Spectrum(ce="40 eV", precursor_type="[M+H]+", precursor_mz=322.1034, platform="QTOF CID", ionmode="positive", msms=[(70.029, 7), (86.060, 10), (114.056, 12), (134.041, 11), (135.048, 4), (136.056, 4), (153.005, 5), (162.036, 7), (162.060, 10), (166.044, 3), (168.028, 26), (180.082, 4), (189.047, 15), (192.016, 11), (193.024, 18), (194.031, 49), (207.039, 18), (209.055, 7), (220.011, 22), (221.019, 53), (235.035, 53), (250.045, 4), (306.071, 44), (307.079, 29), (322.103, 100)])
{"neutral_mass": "321.0947", "precursor_ion": "C15H17FN3O2S+", "fragments": "307.079 C14H14FN3O2S+; 306.071 C14H13FN3O2S+; 235.035 C11H8FN2OS+; 221.019 C10H6FN2OS+; 207.039 C10H8FN2S+; 194.031 C9H7FN2S+; 193.024 C9H6FN2S+; 189.047 C10H6FN2O+", "neutral_losses": "CH3 (a methyl radical) to 307.079; C4H9NO (morpholine) to 235.035", "formula": "C15H16FN3O2S", "rdbe": "9", "groups": "amide; thioether; benzene ring; morpholine; imidazole; aryl fluoride", "smiles": "CSc1ncc(C(=O)N2CCOCC2)n1-c1ccc(F)cc1"}
